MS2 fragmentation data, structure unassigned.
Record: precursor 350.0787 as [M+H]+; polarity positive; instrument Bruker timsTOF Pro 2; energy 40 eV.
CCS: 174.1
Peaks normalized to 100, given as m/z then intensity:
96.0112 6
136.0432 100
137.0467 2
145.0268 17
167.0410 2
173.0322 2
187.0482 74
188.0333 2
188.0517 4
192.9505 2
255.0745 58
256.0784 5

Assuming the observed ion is [M+H]+, M is 350.0787 - 1.0073 = 349.0714 Da.
Of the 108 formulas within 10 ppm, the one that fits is C13H14F3N3O3S (+1.8 ppm, RDBE 7).
What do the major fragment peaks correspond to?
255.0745 C12H10F3N2O+, loss of CH5NO2S
187.0482 C8H6F3N2+, loss of C5H9NO3S
145.0268 C7H4F3+, loss of C6H11N3O3S
136.0432 C4H10NO2S+, loss of C9H5F3N2O
96.0112 CH6NO2S+, loss of C12H9F3N2O
Answer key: N-(2-{3-[3-(trifluoromethyl)phenyl]-1,2,4-oxadiazol-5-yl}propan-2-yl)methanesulfonamide (C13H14F3N3O3S); SMILES c1ccc(-c2noc(C(C)(C)NS(C)(=O)=O)n2)cc1C(F)(F)F
